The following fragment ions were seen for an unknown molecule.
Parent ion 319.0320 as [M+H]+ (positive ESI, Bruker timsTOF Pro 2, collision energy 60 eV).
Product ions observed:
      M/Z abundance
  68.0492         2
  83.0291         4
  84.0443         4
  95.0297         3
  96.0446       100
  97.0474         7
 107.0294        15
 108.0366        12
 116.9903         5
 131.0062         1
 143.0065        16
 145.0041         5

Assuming [M+H]+, subtracting the adduct gives 319.0320 - 1.0073 = 318.0247 Da for the neutral.
formula_candidates=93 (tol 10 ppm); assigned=C12H12ClFN2O3S; error=+1.9 ppm; rdbe=7
Given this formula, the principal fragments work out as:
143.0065 C7H5ClF+, loss of C5H8N2O3S
108.0366 C7H5F+, loss of C5H8ClN2O3S
107.0294 C7H4F+, loss of C5H9ClN2O3S
96.0446 C5H6NO+, loss of C7H7ClFNO2S
95.0297 C6H4F+, loss of C6H9ClN2O3S
84.0443 C4H6NO+, loss of C8H7ClFNO2S
Which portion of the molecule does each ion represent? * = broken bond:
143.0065 *c1cc(C)c(F)cc1Cl
108.0366 *c1cc(C)c(F)cc1*
107.0294 *c1cc(C)c(F)cc1*
96.0446 *Cc1ncc(C)o1
Output: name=2-chloro-4-fluoro-5-methyl-N-[(5-methyl-1,3-oxazol-2-yl)methyl]benzene-1-sulfonamide; formula=C12H12ClFN2O3S; smiles=Cc1cnc(CNS(=O)(=O)c2cc(C)c(F)cc2Cl)o1
